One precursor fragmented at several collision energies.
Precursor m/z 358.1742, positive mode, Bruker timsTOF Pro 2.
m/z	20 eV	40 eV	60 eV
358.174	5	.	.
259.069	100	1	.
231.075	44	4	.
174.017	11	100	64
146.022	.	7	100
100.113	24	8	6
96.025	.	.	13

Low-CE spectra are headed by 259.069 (C11H10F3N2O2+); high-CE spectra are headed by 146.022 (C6H3F3N+).
Adduct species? [M+H]+
Which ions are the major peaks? 259.069 C11H10F3N2O2+; 231.075 C10H10F3N2O+; 174.017 C7H3F3NO+; 146.022 C6H3F3N+; 100.113 C6H14N+
Which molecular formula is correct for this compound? C17H22F3N3O2
SMILES: CCN(CC(=O)N1CCCCCC1)C(=O)c1cccnc1C(F)(F)F
